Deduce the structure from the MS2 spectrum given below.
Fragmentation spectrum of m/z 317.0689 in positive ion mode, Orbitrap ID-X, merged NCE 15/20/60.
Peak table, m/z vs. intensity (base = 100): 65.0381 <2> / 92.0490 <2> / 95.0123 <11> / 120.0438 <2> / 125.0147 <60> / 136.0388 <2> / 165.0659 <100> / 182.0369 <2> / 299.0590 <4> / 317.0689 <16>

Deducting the [M+H]+ adduct from the precursor gives 317.0689 - 1.0073 = 316.0616 Da.
formula_candidates=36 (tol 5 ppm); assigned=C16H13ClN2O3; error=+0.5 ppm; rdbe=11
Peak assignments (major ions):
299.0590 C16H12ClN2O2+, loss of water (H2O)
165.0659 C8H9N2O2+, loss of C8H5ClO
125.0147 C7H6Cl+, loss of C9H8N2O3; chlorobenzyl
Explained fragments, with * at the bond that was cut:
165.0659 *NCc1cc(-c2ccco2)on1
125.0147 *Cc1ccccc1Cl
Result: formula C16H13ClN2O3, SMILES O=C(Cc1ccccc1Cl)NCc1cc(-c2ccco2)on1
